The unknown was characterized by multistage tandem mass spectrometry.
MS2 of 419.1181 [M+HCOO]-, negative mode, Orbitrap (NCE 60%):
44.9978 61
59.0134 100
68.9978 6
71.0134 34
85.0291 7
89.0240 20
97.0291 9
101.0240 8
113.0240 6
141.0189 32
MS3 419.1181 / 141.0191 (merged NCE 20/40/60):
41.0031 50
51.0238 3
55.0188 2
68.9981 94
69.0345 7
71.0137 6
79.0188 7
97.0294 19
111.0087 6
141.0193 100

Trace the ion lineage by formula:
C17H23O12-, minus C11H18O8 gives C6H5O4-
MolecularFormula:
C16H22O10
Class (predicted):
Carbohydrates and carbohydrate conjugates
NP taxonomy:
Terpenoids > Monoterpenoids
Compound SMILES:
C=CC1C(OC2OC(CO)C(O)C(O)C2O)OC=C2C(=O)OCCC21O
Known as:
Swertiamarin
Known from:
Swertia japonica, Gentiana lutea and 35 more
